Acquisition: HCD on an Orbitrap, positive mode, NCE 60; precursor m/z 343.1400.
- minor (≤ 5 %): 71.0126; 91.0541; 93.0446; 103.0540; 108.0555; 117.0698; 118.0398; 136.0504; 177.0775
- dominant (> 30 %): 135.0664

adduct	[M+H]+
formula	C17H18N4O4
groups	alcohol; benzene ring; pyrimidine
smiles	Nc1ncnc2c1ccn2C1OC(C(O)c2ccccc2)C(O)C1O
